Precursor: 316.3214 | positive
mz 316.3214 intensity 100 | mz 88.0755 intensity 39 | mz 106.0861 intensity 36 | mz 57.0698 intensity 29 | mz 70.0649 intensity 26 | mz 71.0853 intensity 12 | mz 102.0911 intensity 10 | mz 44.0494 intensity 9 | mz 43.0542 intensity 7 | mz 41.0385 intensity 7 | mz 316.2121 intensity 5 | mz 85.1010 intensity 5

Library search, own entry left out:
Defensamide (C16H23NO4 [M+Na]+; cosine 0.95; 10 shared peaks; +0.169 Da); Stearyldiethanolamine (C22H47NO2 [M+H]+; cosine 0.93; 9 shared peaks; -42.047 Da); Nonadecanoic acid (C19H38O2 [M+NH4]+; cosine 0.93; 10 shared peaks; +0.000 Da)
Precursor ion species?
[M+NH4]+
Formulas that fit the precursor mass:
C19H38O2 (+1.3 ppm)
Molecular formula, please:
C19H38O2
Formula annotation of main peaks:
85.1010 C6H13+, 71.0853 C5H11+, 57.0698 C4H9+, 43.0542 C3H7+, 41.0385 C3H5+
Based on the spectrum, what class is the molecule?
Fatty Acyls / Fatty acid esters
Biosynthesis-based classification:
Fatty acids > Fatty esters
Which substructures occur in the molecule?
ester; methoxy; long alkyl chain
Name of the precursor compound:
Methyl stearate
Identify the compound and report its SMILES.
CCCCCCCCCCCCCCCCCC(=O)OC
Where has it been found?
Vaccinium vitis-idaea, Pueraria montana, Cinnamomum philippinense, among others
MS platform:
Orbitrap ID-X
Collision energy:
stepped or merged NCE 20/45/60
